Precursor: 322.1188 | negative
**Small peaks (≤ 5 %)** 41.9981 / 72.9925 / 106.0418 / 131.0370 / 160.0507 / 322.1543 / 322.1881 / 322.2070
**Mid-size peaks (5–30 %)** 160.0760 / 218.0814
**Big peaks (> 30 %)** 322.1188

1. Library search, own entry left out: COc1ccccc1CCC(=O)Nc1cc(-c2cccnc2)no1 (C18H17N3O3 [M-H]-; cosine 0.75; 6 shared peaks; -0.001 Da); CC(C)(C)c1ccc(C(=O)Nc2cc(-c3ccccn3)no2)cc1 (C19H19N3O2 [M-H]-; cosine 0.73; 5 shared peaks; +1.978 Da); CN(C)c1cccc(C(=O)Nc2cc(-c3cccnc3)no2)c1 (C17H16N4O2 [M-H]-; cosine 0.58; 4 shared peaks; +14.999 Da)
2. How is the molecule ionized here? [M-H]-
3. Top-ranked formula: C18H17N3O3
4. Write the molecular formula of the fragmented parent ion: C18H16N3O3-
5. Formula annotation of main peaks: 160.0760 C10H10NO-
6. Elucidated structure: CCOc1ccc(CC(=O)Nc2cc(-c3cccnc3)no2)cc1
7. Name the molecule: 2-(4-ETHOXYPHENYL)-N-[3-(PYRIDIN-3-YL)-1,2-OXAZOL-5-YL]ACETAMIDE
8. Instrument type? Orbitrap ID-X
9. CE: NCE 20
